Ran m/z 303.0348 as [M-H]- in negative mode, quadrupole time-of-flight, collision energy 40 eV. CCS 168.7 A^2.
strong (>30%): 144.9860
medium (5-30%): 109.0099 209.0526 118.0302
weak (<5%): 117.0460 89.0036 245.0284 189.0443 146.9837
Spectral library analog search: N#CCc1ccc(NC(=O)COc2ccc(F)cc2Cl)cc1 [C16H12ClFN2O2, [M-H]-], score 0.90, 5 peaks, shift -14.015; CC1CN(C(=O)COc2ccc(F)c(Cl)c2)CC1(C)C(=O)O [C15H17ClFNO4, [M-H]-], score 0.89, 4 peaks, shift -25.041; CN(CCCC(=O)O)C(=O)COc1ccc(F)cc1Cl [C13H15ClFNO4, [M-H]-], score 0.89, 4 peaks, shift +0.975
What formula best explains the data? C15H10ClFN2O2
What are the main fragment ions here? 144.9860 C6H3ClFO-, 118.0302 C7H4NO-, 117.0460 C7H5N2-, 109.0099 C6H2FO-, 89.0036 C6HO-
Tentative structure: c1cc(OCC(=O)Nc2ccc(C#N)cc2)c(Cl)cc1F
